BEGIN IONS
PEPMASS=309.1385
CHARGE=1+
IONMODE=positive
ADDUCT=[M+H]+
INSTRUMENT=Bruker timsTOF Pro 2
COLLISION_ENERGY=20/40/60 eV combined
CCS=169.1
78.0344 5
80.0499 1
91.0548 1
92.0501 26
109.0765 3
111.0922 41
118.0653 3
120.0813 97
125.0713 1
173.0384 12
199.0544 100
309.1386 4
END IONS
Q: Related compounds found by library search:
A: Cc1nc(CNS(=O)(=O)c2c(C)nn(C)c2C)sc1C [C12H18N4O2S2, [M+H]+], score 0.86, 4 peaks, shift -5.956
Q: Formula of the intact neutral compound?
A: C14H20N4O2S
Q: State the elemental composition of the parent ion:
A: C14H21N4O2S+
Q: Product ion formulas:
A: 199.0544 C8H11N2O2S+, 120.0813 C8H10N+, 111.0922 C6H11N2+
Q: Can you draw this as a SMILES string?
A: CCC(NS(=O)(=O)c1c(C)nn(C)c1C)c1ccccn1
